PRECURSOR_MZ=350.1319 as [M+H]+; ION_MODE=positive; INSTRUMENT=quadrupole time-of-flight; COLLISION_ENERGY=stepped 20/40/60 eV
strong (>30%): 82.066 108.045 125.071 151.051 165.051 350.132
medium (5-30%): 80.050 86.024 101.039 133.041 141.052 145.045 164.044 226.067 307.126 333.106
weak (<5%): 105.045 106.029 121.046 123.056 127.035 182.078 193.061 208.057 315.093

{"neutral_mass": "349.1238", "formula": "C17H17F2N3O3", "precursor_ion": "C17H18F2N3O3+", "fragments": "307.126 C16H17F2N2O2+, 165.051 C10H7F2+, 151.051 C7H7N2O2+, 141.052 C8H7F2+, 125.071 C6H9N2O+, 108.045 C6H6NO+, 86.024 C3H4NO2+, 82.066 C5H8N+", "smiles": "Cn1cc(C(N)=O)cc1C(=O)N1CC(O)CC1c1ccc(F)c(F)c1"}
